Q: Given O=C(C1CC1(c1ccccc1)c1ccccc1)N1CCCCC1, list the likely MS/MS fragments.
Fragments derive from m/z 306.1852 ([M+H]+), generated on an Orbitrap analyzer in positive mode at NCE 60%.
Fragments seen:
41.0384 10 C3H5+
69.0695 49 C5H9+
84.0804 17 C5H10N+
86.0960 14 C5H12N+
91.0538 100 C7H7+
112.0753 10 C6H10NO+
115.0538 53 C9H7+
117.0695 16 C9H9+
178.0774 14 C14H10+
200.1431 17 C14H18N+
202.0774 17 C16H10+
203.0853 17 C16H11+
